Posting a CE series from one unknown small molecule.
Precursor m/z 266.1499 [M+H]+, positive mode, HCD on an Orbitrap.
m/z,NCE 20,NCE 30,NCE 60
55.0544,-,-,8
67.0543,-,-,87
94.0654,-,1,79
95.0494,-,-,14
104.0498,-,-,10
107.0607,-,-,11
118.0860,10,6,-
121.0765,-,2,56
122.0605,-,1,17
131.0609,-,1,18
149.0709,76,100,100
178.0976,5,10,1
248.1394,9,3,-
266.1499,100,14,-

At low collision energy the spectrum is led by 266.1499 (C13H20N3O3+); at high energy, 149.0709 (C8H9N2O+) takes over.
Question: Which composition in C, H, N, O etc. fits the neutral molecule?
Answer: C13H19N3O3
Question: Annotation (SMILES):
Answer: CC(C)c1ncncc1C(=O)NCC(C)(C)C(=O)O
